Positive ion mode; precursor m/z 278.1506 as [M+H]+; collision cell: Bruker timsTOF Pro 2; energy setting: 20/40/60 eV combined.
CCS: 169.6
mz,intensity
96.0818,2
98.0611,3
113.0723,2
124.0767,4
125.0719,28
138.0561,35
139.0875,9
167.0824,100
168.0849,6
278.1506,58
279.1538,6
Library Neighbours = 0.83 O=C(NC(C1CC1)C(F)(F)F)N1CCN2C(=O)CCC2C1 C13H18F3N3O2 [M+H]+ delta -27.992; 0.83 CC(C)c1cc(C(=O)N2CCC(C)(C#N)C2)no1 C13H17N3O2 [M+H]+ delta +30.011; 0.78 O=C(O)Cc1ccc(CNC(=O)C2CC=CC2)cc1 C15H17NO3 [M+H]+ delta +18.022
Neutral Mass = 277.1426
Candidate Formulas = C14H19N3O3 (+2.5 ppm), C9H20ClN7O (+5.5 ppm), C12H16FN7 (-6.5 ppm), C9H19F4N3O2 (+7.2 ppm); 12 CHNOPSFCl formulas within 10 ppm
Formula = C14H19N3O3
Fragments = 167.0824 C8H11N2O2+; 139.0875 C7H11N2O+; 138.0561 C7H8NO2+; 125.0719 C6H9N2O+; 124.0767 C7H10NO+; 98.0611 C5H8NO+
Smiles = CC(C)c1cc(C(=O)N2CCN3C(=O)CCC3C2)no1
